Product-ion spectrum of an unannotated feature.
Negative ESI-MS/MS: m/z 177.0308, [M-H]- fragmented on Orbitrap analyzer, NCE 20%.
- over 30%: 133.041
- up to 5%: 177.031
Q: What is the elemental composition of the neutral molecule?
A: C8H6N2O3
Q: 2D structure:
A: O=C1Cc2c(C(=O)O)ccnc2N1
